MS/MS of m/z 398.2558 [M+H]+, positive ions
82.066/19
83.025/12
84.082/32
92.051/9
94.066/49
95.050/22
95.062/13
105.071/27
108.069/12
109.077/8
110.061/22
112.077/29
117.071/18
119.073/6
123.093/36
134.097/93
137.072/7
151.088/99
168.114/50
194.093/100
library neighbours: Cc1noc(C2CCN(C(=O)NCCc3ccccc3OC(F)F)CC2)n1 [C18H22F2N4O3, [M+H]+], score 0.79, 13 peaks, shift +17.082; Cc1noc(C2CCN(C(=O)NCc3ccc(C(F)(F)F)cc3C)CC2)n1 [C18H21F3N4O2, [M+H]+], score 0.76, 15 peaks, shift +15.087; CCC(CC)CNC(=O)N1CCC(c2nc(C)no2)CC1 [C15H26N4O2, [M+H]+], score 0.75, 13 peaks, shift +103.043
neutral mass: 397.2478
candidate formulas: C16H37Cl2N7 (-0.6 ppm), C14H33ClFN9O (+1.2 ppm), C22H31N5O2 (+1.9 ppm), C20H30F3N5 (+8.0 ppm), C22H36FNO2S (+8.7 ppm); 35 CHNOPSFCl formulas within 10 ppm
formula: C22H31N5O2
diagnostic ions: 84.082 = tetrahydropyridinium (piperidine type)
smiles: Cc1noc(C2CCN(C(=O)NCC(C)(C)N3CCc4ccccc4C3)CC2)n1
instrument: Bruker timsTOF Pro 2
collision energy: 60 eV
ccs: 199.5
